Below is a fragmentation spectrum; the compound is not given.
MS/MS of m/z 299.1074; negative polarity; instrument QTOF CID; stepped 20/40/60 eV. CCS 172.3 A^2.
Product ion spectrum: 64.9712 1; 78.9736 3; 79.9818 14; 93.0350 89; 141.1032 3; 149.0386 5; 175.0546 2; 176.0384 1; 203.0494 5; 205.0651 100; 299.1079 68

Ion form [M-H]-; neutral M computed as 299.1074 + 1.0073 = 300.1147.
Even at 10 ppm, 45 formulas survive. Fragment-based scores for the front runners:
C13H20N2O4S +1.0 ppm, 100%
C12H18FN4O2P -1.5 ppm, 97%
C13H18ClFN4O -2.1 ppm, 97%
C14H21O5P +6.7 ppm, 95%
Equal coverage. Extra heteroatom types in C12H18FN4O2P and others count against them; C13H20N2O4S stands (+1.0 ppm, RDBE 5).
Assign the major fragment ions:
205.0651 C7H13N2O3S-, loss of C6H6O
203.0494 C7H11N2O3S-, loss of C6H8O
149.0386 C4H9N2O2S-, loss of C9H10O2
93.0350 C6H5O-, loss of C7H14N2O3S
79.9818 H2NO2S-, loss of C13H17NO2
Bond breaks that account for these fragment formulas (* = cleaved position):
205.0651 *CC(O)CN1CCC(S(N)(=O)=O)C1
203.0494 *OCC(*)CN1CCC(S(N)(=O)=O)C1
149.0386 *N1CCC(S(N)(=O)=O)C1
93.0350 *Oc1ccccc1
Everything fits NS(=O)(=O)C1CCN(CC(O)COc2ccccc2)C1, a C13H20N2O4S molecule.
